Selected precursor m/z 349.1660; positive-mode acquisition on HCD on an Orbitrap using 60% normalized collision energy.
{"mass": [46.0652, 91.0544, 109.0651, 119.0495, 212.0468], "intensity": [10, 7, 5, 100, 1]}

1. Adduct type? [M+H]+
2. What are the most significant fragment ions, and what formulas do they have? 119.0495 C8H7O+, 91.0544 C7H7+, 46.0652 C2H8N+
3. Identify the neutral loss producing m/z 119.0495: C12H14N4O
4. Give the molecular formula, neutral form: C20H20N4O2
5. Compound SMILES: Cc1ccc(C(=O)Nc2c(C(=O)N(C)C)cnn2-c2ccccc2)cc1
